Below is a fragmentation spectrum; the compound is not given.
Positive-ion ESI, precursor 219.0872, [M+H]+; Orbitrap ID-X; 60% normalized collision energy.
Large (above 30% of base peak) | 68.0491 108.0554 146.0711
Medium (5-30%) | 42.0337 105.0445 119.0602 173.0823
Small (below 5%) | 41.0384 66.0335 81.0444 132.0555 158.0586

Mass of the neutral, [M+H]+ basis: 219.0872 - 1.0073 = 218.0799 Da
6 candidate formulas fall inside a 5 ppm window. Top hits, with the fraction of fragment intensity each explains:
C5H11ClN8 +1.9 ppm, 69%
C10H10N4O2 -2.1 ppm, 100%
C5H10F4N4O +3.9 ppm, 6%
For C10H10N4O2, m/z 173.0823 corresponds to C9H9N4+; C5H11ClN8 offers no such fragment.
The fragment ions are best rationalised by C10H10N4O2 (delta -2.1 ppm, RDBE 8).
What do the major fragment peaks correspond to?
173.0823 C9H9N4+, loss of formic acid (or H2O + CO) (CH2O2)
158.0586 C8H6N4+, loss of C2H5O2
105.0445 C6H5N2+, loss of C4H6N2O2
81.0444 C4H5N2+, loss of C6H6N2O2
66.0335 C4H4N+, loss of C6H7N3O2
Parts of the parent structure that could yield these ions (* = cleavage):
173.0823 *c1nc(-c2ccn(C)n2)ncc1C
81.0444 *c1ccn(C)n1
The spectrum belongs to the C10H10N4O2 compound Cc1cnc(-c2ccn(C)n2)nc1C(=O)O.
